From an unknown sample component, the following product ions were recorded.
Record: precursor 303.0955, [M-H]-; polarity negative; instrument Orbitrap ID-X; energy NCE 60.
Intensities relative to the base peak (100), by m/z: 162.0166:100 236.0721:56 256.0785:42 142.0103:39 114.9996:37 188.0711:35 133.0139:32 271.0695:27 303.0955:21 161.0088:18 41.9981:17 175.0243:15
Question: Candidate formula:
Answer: C13H15F3N2O3
Question: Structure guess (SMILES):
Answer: COC1CCN(C(=O)c2cc(C(F)(F)F)c[nH]c2=O)CC1
